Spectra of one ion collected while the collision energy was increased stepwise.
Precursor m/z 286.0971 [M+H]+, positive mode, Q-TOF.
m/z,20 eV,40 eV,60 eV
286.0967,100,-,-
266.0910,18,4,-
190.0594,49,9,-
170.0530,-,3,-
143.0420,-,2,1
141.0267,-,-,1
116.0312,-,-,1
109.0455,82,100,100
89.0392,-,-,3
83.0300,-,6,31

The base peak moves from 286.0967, C13H12F4N3+, at the lowest energy to 109.0455, C7H6F+, at the highest.
FRAGMENTS: 266.0910 C13H11F3N3+, 190.0594 C7H7F3N3+, 109.0455 C7H6F+
FORMULA: C13H11F4N3
SMILES: Cc1cc(C(F)(F)F)nc(NCc2ccc(F)cc2)n1
